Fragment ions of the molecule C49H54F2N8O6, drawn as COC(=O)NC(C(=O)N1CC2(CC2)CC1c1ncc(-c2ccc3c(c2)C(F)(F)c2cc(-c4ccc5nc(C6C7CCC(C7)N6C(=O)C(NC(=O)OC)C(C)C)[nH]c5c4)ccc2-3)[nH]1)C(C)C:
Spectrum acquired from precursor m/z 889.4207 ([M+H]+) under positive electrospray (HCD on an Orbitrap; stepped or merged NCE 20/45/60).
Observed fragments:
68.0494 : 26
96.0806 : 100
98.0602 : 26
130.0862 : 51
385.1274 : 24
463.1742 : 15
480.1995 : 20
637.2718 : 23
